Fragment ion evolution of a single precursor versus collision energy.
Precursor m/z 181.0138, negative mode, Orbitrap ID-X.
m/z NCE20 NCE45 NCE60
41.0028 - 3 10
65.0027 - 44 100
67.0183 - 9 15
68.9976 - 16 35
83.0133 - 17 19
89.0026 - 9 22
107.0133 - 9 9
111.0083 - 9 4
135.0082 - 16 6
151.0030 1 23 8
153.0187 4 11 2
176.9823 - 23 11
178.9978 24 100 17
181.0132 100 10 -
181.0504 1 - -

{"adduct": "[M-H]-", "formula": "C8H6O5", "smiles": "c1(C=O)c(O)cc(O)c(C=O)c1O", "name": "2,4,6-Trihydroxyisophthalaldehyde"}
